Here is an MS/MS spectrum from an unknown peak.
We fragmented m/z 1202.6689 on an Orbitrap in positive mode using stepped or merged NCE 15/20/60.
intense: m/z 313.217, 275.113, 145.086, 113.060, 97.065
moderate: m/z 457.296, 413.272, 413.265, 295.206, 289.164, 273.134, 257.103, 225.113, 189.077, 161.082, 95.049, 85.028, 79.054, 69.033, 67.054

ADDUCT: [M+NH4]+
FORMULA: C60H96O23
NP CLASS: Terpenoids; Steroids; Pregnane steroids
SMILES: CC=C(C)C(=O)OC1CC2C(CC=C3CC(OC4CC(OC)C(OC5CC(OC)C(OC6OC(C)C(OC7CC(OC)C(OC8OC(CO)C(O)C(O)C8O)C(C)O7)C(OC)C6O)C(C)O5)C(C)O4)CCC32C)C2(O)CCC(C(C)=O)C12C
NAME: Hoodigoside G
